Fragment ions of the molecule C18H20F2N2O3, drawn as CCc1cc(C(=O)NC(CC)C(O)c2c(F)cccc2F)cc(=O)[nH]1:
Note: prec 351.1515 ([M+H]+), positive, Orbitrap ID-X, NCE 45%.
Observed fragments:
58.0649 [10] C3H8N+
79.0539 [14]
122.0598 [14] C7H8NO+
123.0676 [100] C7H9NO+
127.0351 [7] C7H5F2+
150.0548 [21] C8H8NO2+
155.0575 [10]
167.0816 [16] C8H11N2O2+
